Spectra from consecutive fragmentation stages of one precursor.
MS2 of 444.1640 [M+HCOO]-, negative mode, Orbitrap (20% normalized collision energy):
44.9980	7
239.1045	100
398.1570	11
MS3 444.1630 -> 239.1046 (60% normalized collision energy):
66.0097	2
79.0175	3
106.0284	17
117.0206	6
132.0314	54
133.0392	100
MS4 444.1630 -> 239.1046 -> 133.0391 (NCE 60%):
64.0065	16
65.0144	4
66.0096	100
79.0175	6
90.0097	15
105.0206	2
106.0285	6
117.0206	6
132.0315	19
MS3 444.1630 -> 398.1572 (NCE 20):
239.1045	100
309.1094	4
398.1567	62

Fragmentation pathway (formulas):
C19H22N7O6- -(C7H11NO6)-> C12H11N6- -(C7H8N)-> C5H3N5-
C19H22N7O6- -(CH2O2)-> C18H20N7O4-
From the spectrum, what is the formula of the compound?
C18H21N7O4
Putative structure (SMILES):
CNC(=O)C1OC(n2cnc3c(NCc4ccc(N)cc4)ncnc32)C(O)C1O
Molecule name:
Ab-meca
